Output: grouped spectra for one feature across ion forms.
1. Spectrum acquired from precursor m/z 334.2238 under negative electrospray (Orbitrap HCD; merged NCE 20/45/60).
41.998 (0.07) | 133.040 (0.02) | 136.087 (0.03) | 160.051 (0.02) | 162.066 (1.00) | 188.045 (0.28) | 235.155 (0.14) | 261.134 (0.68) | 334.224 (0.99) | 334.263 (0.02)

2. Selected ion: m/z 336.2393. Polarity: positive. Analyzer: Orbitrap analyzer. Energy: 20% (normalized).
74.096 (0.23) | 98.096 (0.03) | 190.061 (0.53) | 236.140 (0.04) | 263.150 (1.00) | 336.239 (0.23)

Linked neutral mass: 335.2311 from 334.2238 as [M-H]-; 335.2320 from 336.2393 as [M+H]+
Formula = C17H29N5O2
Fragments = from the [M-H]- precursor, 261.134 C13H17N4O2-, 235.155 C12H19N4O-, 188.045 C9H6N3O2-, 162.066 C8H8N3O-, 41.998 CNO-
Smiles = CCN(CC)C(=O)Nc1cc(NC(=O)N(CC)CC)c(C)nc1C
